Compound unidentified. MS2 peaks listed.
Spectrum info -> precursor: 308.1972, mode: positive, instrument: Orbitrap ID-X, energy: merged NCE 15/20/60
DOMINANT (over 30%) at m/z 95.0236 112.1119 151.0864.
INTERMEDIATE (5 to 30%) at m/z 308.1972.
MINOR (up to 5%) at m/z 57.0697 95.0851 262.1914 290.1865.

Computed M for [M+H]+: 308.1972 - 1.0073 = 307.1899
A 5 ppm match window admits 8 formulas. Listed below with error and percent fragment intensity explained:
C16H25N3O3 +1.1 ppm, 100%
C9H25N9OS -1.2 ppm, 21%
C13H26FN3O4 -2.6 ppm, 23%
C11H26ClN7O +3.9 ppm, 21%
C10H26N7O2P +4.4 ppm, 23%
With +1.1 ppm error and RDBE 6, C16H25N3O3 fits the fragments better than the alternatives.
Observed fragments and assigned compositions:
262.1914 C15H24N3O+, loss of formic acid (or H2O + CO) (CH2O2)
151.0864 C8H11N2O+, loss of C8H15NO2
112.1119 C7H14N+, loss of C9H12N2O3
95.0236 C4H3N2O+, loss of C12H23NO2
Product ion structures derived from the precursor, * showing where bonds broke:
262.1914 *C1(NC(=O)c2cnn(C(C)(C)C)c2)CCCCCC1
151.0864 *C(=O)c1cnn(C(C)(C)C)c1
112.1119 *NC1(*)CCCCCC1
95.0236 *C(=O)c1cnn(*)c1
So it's CC(C)(C)n1cc(C(=O)NC2(C(=O)O)CCCCCC2)cn1, which fits C16H25N3O3.
Closely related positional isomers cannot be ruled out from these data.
